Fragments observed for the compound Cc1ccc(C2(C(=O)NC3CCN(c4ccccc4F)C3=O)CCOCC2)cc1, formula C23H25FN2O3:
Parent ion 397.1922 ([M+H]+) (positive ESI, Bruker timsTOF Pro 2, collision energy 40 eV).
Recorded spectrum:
{83.0504, 9}; {105.0707, 93}; {117.0710, 56}; {119.0865, 73}; {124.0566, 54}; {131.0865, 72}; {142.0788, 13}; {145.1019, 100}; {147.0812, 24}; {157.1019, 52}; {175.1127, 97}; {195.0937, 24}
